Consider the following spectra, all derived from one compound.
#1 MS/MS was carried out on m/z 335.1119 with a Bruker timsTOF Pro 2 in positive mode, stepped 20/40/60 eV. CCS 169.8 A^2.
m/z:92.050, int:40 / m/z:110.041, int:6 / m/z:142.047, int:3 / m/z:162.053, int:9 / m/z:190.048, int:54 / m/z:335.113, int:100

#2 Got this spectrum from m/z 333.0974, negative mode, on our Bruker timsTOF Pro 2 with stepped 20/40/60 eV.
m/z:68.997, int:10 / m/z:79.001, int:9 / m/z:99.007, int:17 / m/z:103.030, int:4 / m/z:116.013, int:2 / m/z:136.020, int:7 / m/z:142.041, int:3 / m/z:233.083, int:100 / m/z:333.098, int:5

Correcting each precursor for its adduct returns 334.1046 from 335.1119 as [M+H]+, 334.1047 from 333.0974 as [M-H]-.
Q: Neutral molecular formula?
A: C16H13F3N4O
Q: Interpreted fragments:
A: from the [M+H]+ precursor, 190.048 C8H7F3NO+; 162.053 C7H7F3N+; 92.050 C6H6N+
Q: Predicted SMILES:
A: c1cccc2c(NCc3cccnc3OCC(F)(F)F)ncnc12
